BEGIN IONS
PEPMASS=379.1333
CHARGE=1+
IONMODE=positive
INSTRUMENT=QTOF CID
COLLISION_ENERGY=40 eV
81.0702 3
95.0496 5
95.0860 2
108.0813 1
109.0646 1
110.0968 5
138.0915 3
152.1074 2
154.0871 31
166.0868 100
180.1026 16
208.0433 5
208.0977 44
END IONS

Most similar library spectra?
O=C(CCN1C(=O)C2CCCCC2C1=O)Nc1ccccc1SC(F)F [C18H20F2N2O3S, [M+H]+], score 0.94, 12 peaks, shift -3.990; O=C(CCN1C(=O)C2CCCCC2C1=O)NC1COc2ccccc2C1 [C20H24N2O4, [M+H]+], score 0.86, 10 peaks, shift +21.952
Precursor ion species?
[M+H]+
Candidate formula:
C18H22N2O5S
What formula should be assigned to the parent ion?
C18H23N2O5S+
Label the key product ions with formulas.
208.0977 C11H14NO3+, 208.0433 C10H10NO2S+, 180.1026 C10H14NO2+, 166.0868 C9H12NO2+, 154.0871 C8H12NO2+, 110.0968 C7H12N+, 95.0496 C6H7O+, 81.0702 C6H9+
Structural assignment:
CS(=O)(=O)c1cccc(NC(=O)CCN2C(=O)C3CCCCC3C2=O)c1
